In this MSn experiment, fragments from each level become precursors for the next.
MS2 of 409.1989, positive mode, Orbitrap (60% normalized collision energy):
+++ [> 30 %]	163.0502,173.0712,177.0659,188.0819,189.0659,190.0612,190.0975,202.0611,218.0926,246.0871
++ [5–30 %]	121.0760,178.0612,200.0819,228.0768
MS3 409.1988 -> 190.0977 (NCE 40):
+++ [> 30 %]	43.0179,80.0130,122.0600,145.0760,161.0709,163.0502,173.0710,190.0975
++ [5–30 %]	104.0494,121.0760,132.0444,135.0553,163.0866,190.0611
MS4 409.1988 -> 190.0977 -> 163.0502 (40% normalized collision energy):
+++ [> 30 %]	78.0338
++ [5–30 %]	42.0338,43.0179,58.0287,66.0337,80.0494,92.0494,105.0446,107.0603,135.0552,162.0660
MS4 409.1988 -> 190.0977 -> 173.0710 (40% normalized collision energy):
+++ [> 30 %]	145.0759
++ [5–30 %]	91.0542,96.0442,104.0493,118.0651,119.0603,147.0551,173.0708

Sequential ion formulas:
C21H25N6O3+ -(C11H13N3O2)-> C10H12N3O+ -(H3N)-> C10H9N2O+
- What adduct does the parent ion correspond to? [M+H]+
- Elemental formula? C21H24N6O3
- SMILES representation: Cc1oc2ncnc(N3CCOCC3)c2c1C(=O)N1CCN(c2ccccn2)CC1
- Molecule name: 4-{6-METHYL-5-[4-(PYRIDIN-2-YL)PIPERAZINE-1-CARBONYL]FURO[2,3-D]PYRIMIDIN-4-YL}MORPHOLINE
